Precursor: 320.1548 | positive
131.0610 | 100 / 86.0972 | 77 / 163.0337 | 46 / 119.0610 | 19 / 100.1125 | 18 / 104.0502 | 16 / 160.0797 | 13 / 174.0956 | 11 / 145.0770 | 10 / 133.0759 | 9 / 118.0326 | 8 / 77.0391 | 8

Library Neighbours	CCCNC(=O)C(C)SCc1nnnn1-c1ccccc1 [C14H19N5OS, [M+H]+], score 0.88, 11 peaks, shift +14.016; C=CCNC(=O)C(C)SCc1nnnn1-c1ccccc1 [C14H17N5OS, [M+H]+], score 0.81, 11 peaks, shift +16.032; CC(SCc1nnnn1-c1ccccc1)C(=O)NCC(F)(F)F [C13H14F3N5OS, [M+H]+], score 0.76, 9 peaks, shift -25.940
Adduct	[M+H]+
Candidate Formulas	C12H22FN5O2S (-0.9 ppm), C13H26N3O2PS (-2.5 ppm), C15H21N5OS (+2.6 ppm), C14H26ClN3OS (-3.1 ppm), C12H25N5OS2 (-7.9 ppm); 31 CHNOPSFCl formulas within 10 ppm
Formula	C15H21N5OS
Diagnostic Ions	77.0391 = phenyl
Smiles	C(C)(C)CNC(=O)C(C)SCc1nnnn1-c1ccccc1
Instrument	Bruker timsTOF Pro 2
Collision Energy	40 eV
Ccs	177.8
